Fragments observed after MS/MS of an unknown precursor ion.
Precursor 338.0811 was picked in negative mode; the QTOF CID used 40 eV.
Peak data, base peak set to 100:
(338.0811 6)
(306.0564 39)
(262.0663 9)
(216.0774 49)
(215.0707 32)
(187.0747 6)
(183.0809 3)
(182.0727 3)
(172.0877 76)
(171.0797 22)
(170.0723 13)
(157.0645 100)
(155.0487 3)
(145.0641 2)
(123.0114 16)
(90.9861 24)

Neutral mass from [M-H]-: 338.0811 + 1.0073 = 339.0884 Da.
My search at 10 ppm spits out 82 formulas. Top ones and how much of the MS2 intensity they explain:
C9H18ClN7O3S +1.0 ppm, 98%
C14H17N3O5S -1.5 ppm, 100%
C13H15FN5O3P -3.8 ppm, 100%
C13H20F2NO3PS +4.2 ppm, 99%
Result: C14H17N3O5S (-1.5 ppm, RDBE 8). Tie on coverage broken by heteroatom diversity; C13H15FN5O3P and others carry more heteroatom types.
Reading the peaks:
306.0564 C13H12N3O4S-, loss of methanol (CH4O)
216.0774 C11H10N3O2-, loss of C3H6O3S
172.0877 C10H10N3-, loss of C4H6O5S
123.0114 C3H7O3S-, loss of C11H9N3O2
90.9861 C2H3O2S-, loss of C12H13N3O3
The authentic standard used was 3-[4-(2-methoxyethanesulfonamido)phenyl]-1-methyl-1H-pyrazole-4-carboxylic acid, C14H17N3O5S, SMILES COCCS(=O)(=O)Nc1ccc(-c2nn(C)cc2C(=O)O)cc1.
